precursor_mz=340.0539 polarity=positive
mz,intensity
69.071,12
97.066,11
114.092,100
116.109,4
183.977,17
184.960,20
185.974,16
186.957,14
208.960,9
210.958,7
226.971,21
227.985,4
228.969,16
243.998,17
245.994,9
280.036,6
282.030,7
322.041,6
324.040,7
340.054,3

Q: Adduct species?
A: [M+H]+
Q: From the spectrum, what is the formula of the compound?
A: C15H18BrNO3
Q: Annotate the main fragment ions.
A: 280.036 C13H15BrNO+, 243.998 C9H11BrNO2+, 226.971 C9H8BrO2+, 208.960 C9H6BrO+, 183.977 C7H7BrN+, 114.092 C6H12NO+, 97.066 C6H9O+, 69.071 C5H9+
Q: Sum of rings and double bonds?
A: 7
Q: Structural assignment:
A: CC1CC(C(=O)NC(CC(=O)O)c2ccc(Br)cc2)C1
Q: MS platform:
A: Bruker timsTOF Pro 2
Q: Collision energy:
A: 20 eV
Q: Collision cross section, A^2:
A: 173.8
